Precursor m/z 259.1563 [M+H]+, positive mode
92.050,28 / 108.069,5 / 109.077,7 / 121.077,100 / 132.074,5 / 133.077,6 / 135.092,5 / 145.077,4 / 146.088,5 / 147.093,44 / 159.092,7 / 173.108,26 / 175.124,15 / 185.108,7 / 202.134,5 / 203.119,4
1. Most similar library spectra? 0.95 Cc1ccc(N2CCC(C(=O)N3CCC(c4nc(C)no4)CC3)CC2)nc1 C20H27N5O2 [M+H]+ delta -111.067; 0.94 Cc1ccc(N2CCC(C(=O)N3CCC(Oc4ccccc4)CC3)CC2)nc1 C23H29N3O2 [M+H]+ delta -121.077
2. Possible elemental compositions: C6H20ClFN8 (+2.6 ppm), C14H18N4O (+3.7 ppm), C8H20F2N4O3 (-5.1 ppm), C14H26S2 (+5.5 ppm), C11H22N4OS (-9.3 ppm); 11 CHNOPSFCl formulas within 10 ppm
3. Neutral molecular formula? C14H18N4O
4. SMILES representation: Cc1cccc(N2CCC(c3nc(C)no3)CC2)n1
5. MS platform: Bruker timsTOF Pro 2
6. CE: 40 eV
7. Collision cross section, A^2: 161.8
